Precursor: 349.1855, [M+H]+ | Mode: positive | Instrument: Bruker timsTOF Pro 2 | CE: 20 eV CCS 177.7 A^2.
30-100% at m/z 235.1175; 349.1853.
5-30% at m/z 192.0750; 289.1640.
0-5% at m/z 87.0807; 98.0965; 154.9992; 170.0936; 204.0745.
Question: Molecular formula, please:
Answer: C15H23F3N4O2
Question: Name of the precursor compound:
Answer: 2-methoxy-N-methyl-N-{[6-(trifluoromethyl)-5H,6H,7H,8H-[1,2,4]triazolo[4,3-a]pyridin-3-yl]methyl}pentanamide
Question: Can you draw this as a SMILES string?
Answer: CCCC(OC)C(=O)N(C)Cc1nnc2n1CC(C(F)(F)F)CC2
